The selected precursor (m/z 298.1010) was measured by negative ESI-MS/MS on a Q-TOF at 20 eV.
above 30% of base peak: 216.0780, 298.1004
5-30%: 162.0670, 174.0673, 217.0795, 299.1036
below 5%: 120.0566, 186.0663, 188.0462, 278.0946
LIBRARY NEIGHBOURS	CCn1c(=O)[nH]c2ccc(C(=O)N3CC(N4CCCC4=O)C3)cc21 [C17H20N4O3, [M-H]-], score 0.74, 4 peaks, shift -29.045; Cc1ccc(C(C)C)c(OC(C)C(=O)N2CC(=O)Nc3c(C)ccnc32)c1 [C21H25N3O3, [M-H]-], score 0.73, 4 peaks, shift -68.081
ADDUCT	[M-H]-
FORMULA	C13H15F2N3O3
PRECURSOR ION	C13H14F2N3O3-
FRAGMENTS	216.0780 C11H10N3O2-, 188.0462 C9H6N3O2-, 174.0673 C9H8N3O-, 162.0670 C8H8N3O-
NAME	3-(2,2-difluoroethoxy)-N-[3-(5-methylfuran-2-yl)-1H-pyrazol-5-yl]propanamide
SMILES	Cc1ccc(-c2cc(NC(=O)CCOCC(F)F)[nH]n2)o1
